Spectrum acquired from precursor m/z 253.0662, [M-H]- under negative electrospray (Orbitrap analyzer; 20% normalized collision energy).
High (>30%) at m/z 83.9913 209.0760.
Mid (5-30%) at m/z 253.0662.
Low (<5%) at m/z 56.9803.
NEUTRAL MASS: 254.0725
CANDIDATE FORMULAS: C8H15FN2O4S (-0.7 ppm), C7H13F2N4O2P (-3.7 ppm), C11H14N2O3S (+3.8 ppm), C9H16F2N2S2 (+4.6 ppm); 13 CHNOPSFCl formulas within 5 ppm
FORMULA: C11H14N2O3S
PRECURSOR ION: C11H13N2O3S-
FRAGMENTS: 209.0760 C10H13N2OS-, 83.9913 C3H2NS-
RDBE: 6
SMILES: O=C(O)CC1CCCCN1C(=O)c1cncs1
